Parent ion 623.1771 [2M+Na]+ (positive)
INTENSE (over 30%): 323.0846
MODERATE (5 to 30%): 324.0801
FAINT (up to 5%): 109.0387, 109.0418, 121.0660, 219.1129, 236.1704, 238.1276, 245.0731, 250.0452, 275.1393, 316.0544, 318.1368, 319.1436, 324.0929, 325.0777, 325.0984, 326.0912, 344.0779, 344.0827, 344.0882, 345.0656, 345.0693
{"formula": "C13H17FN2O3S", "precursor_ion": "C26H34F2N4NaO6S2+", "smiles": "CN(C)S(=O)(=O)CC(=O)NC1CC1c1cccc(F)c1", "instrument": "Bruker timsTOF Pro 2", "collision_energy": "stepped 20/40/60 eV", "ccs": "239.4"}
